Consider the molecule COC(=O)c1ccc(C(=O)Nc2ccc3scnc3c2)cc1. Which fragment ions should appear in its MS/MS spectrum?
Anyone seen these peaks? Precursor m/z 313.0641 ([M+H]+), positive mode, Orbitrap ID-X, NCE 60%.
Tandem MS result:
#mass | relative abundance
103.0178 | 13
104.0256 | 80
132.0205 | 11
135.0440 | 11
136.0156 | 14
150.0246 | 22
152.0165 | 67
163.0388 | 26
192.0682 | 11
210.0374 | 22
225.0485 | 14
252.0354 | 100
253.0432 | 13
281.0382 | 13
284.0256 | 13
299.0490 | 17
